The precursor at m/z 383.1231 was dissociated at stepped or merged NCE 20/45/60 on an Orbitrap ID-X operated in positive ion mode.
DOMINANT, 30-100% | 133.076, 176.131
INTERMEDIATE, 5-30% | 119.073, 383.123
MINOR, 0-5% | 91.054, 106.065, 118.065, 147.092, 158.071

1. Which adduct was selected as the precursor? [M+H]+
2. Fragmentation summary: 176.131 C11H16N2+; 147.092 C9H11N2+; 133.076 C8H9N2+; 119.073 C8H9N+; 118.065 C8H8N+
3. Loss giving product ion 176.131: C7H5F2O3S
4. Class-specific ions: 91.054 = benzyl/tropylium
5. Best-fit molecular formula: C18H20F2N2O3S
6. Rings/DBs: 9
7. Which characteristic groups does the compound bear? tertiary amine, aniline nitrogen, sulfonamide, benzene ring
8. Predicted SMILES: CCCN1Cc2cccc(NS(=O)(=O)c3ccccc3OC(F)F)c2C1
